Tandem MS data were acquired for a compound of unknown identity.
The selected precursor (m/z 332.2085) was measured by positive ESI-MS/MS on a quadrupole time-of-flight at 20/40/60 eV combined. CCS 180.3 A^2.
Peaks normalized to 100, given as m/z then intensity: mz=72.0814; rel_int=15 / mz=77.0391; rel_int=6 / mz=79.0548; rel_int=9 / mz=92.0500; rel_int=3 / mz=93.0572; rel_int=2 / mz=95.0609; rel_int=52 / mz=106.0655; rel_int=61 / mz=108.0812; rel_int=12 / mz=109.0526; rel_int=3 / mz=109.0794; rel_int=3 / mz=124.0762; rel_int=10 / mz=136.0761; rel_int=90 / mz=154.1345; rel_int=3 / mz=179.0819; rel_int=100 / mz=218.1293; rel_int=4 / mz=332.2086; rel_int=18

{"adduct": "[M+H]+", "formula": "C17H25N5O2", "smiles": "n1c(C)ccc(CNC(=O)N(CCC)Cc2cnn(C)c2)c1OC"}
